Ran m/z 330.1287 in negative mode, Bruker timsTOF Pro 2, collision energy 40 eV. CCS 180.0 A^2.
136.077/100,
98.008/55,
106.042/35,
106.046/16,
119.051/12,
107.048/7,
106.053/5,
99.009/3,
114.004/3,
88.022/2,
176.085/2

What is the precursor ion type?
[M-H]-
Neutral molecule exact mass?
331.1354
Formulas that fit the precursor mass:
C17H21N3O2S (+1.6 ppm), C14H19F2N3O4 (+4.9 ppm), C10H18FN9OS (+6.3 ppm), C11H26ClN3O4S (+8.2 ppm), C14H25N3O2S2 (-8.6 ppm); 52 CHNOPSFCl formulas within 10 ppm
Predicted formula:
C17H21N3O2S
Exercise: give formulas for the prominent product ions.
136.077 C8H10NO-; 119.051 C8H7O-; 106.053 C6H6N2-; 98.008 C4H4NS-
Loss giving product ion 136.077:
C9H10N2OS
Output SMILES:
Cc1csc(C(NC(=O)NCCc2ccc(O)cc2)C2CC2)n1
Known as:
3-[cyclopropyl(4-methyl-1,3-thiazol-2-yl)methyl]-1-[2-(4-hydroxyphenyl)ethyl]urea
